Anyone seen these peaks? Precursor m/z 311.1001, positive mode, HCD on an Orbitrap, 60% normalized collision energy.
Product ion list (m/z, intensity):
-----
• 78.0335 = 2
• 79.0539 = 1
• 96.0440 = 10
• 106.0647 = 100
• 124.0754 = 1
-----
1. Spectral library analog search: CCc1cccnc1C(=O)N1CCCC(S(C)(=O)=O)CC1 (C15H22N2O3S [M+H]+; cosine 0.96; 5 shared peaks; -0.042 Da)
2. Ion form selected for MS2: [M+H]+
3. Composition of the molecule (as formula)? C15H13F3N2O2
4. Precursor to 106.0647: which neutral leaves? C8H6F3NO2
5. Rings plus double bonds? 9
6. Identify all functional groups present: carbamate; benzene ring; pyridine; trifluoromethyl
7. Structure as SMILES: O=C(Nc1cccc(C(F)(F)F)c1)OCCc1ccccn1
8. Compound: 2-(2-pyridinyl)ethyl 3-(trifluoromethyl)phenylcarbamate
